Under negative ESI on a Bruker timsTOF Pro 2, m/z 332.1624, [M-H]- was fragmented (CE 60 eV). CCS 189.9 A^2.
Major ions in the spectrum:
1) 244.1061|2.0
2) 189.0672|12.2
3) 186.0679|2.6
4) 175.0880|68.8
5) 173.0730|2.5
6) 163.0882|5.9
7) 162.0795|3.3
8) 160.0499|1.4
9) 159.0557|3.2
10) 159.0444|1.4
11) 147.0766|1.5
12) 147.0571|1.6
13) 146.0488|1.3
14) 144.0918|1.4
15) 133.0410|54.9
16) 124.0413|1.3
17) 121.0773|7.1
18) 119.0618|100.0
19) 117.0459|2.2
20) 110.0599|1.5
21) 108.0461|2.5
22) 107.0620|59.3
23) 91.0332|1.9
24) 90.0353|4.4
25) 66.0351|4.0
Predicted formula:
C17H23N3O4
Write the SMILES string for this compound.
CCC(=O)Nc1cccc(NC(=O)C2CCCN(C(=O)OC)C2)c1
Proposed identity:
methyl 3-[(3-propanamidophenyl)carbamoyl]piperidine-1-carboxylate
